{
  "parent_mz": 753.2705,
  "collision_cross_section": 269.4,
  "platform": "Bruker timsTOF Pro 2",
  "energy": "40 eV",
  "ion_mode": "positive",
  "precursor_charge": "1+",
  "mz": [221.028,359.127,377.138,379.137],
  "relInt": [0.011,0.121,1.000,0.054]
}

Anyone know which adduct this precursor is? [2M+H]+
Enter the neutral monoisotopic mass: 376.1302
So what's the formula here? C18H21ClN4O3
Molecular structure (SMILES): Cc1nc(C(=O)N2CCCC(CCC(=O)O)C2)nn1-c1ccc(Cl)cc1
